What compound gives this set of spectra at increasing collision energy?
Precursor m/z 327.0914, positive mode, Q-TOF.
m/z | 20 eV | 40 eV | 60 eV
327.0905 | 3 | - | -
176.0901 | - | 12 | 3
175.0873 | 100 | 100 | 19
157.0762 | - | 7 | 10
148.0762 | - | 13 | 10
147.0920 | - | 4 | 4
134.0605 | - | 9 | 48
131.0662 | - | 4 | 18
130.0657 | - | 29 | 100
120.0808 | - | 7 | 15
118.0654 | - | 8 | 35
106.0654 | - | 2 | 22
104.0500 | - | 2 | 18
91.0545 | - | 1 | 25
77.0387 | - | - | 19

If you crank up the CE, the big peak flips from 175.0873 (C10H11N2O+) to 130.0657 (C9H8N+).
Adduct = [M+H]+
Fragments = 175.0873 C10H11N2O+; 148.0762 C9H10NO+; 134.0605 C8H8NO+; 130.0657 C9H8N+; 120.0808 C8H10N+; 118.0654 C8H8N+; 106.0654 C7H8N+; 104.0500 C7H6N+
Formula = C16H14N4O2S
Smiles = O=C1NCCN(Cc2nc(-c3cccs3)no2)c2ccccc21
